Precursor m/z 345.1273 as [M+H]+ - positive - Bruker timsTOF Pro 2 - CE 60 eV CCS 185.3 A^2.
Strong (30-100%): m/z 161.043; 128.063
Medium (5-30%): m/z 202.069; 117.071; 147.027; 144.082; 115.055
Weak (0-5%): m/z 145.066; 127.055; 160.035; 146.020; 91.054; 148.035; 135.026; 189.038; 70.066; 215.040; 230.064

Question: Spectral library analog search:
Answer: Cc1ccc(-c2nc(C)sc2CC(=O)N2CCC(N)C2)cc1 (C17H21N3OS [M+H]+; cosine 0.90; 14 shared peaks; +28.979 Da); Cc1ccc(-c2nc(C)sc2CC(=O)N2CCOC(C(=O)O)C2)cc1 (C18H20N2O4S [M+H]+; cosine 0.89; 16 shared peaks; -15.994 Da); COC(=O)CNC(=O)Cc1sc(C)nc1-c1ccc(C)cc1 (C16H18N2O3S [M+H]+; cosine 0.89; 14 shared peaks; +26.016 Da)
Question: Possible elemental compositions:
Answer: C12H26Cl2N4OS (-1.2 ppm), C18H20N2O3S (+1.6 ppm), C11H14F6N6 (+4.7 ppm); 82 CHNOPSFCl formulas within 10 ppm
Question: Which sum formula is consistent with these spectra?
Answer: C18H20N2O3S
Question: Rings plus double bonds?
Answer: 10
Question: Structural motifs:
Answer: carboxylic acid; amide; benzene ring; pyrrolidine; thiazole
Question: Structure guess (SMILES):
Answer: Cc1ccc(-c2nc(C)sc2CC(=O)N2CCCC2C(=O)O)cc1
